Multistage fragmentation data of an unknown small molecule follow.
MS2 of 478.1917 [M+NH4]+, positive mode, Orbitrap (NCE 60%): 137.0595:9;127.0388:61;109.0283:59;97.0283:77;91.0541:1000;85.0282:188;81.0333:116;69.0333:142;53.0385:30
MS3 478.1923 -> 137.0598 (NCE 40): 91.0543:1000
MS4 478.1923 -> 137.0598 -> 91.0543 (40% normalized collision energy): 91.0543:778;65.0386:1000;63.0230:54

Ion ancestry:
C20H32NO12+ -(C12H23NO10)-> C8H9O2+ -(CH2O2)-> C7H7+
1. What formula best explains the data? C20H28O12
2. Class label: Organooxygen compounds / Carbohydrates and carbohydrate conjugates
3. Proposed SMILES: O=C(Cc1ccccc1)OCC1OC(OC2OC(CO)C(O)C(O)C2O)C(O)C(O)C1O
